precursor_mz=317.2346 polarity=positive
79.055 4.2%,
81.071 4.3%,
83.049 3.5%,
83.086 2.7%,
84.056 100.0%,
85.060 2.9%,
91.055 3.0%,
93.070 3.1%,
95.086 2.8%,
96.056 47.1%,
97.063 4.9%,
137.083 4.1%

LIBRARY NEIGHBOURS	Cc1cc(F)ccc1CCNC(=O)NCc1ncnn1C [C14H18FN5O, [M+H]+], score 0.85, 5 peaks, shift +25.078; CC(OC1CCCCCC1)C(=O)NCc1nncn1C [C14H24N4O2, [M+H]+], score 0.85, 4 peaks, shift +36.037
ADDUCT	[M+H]+
FORMULA	C18H28N4O
PRECURSOR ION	C18H29N4O+
SMILES	CC(C)(C)C1CCC(CC(=O)Nc2ccn(CCC#N)n2)CC1
INSTRUMENT	Bruker timsTOF Pro 2
COLLISION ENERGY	60 eV
CCS	190.2
